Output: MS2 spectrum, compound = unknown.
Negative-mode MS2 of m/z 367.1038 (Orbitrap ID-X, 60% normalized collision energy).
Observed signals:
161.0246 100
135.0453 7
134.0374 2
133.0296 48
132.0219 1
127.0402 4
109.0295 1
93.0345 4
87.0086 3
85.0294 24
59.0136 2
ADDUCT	[M-H]-
FORMULA	C17H20O9
SMILES	COC(=O)C1(O)CC(O)C(O)C(OC(=O)C=Cc2ccc(O)c(O)c2)C1
